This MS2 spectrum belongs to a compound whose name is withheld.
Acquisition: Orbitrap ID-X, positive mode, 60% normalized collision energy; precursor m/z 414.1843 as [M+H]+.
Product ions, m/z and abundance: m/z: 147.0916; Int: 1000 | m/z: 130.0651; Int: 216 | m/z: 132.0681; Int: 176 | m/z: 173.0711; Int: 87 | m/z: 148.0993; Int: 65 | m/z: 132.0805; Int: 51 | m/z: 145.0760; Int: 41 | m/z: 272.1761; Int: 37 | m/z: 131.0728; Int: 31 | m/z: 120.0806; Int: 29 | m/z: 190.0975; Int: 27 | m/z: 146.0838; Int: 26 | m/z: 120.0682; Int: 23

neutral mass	413.1773
formula	C22H27N3O3S
rdbe	11
smiles	O=C(Nc1ccc2c(c1)CCCN2S(=O)(=O)c1ccccc1)NC1CCCCC1
